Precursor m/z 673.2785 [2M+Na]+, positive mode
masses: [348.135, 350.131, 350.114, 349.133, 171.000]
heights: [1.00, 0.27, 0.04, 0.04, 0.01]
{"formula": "C17H24ClNO3", "instrument": "Bruker timsTOF Pro 2", "collision_energy": "60 eV", "ccs": "257.4"}
